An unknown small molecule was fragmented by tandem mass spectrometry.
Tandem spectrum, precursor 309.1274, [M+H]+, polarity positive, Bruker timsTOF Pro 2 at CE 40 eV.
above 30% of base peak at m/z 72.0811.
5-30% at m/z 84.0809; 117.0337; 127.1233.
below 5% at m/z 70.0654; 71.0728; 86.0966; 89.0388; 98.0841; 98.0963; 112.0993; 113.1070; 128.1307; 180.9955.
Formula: C15H20N2O3S
Groups: tertiary amine, sulfonamide, benzene ring, piperazine, furan
Smiles: c1cc(S(=O)(=O)N2CCN(CC)CC2C)c2occc2c1
